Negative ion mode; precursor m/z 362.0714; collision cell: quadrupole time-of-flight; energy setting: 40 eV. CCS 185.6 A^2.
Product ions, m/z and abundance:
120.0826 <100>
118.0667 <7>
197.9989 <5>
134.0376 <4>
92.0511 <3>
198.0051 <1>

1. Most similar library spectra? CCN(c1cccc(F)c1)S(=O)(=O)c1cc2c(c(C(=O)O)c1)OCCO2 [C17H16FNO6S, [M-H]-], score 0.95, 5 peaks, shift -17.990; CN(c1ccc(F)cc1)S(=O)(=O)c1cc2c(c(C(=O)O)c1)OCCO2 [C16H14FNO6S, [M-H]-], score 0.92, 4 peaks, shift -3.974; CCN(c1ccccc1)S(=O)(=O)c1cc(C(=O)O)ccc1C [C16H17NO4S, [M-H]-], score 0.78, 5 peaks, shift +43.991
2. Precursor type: [M-H]-
3. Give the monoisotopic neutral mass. 363.0777
4. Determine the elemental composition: C17H17NO6S
5. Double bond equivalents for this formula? 10
6. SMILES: CCN(c1ccccc1)S(=O)(=O)c1cc2c(c(C(=O)O)c1)OCCO2
